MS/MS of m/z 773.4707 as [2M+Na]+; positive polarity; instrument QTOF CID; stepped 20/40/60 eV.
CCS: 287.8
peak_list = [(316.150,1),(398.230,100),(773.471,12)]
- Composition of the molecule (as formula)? C22H33NO4
- Fragment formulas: 398.230 C22H33NNaO4+
- Sum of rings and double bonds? 7
- Functional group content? amide; alcohol; methoxy; benzene ring; pyrrolidine
- Structure, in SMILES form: CCCC1(CO)CCN(C(=O)c2ccc(OC)cc2OC2CCCCC2)C1
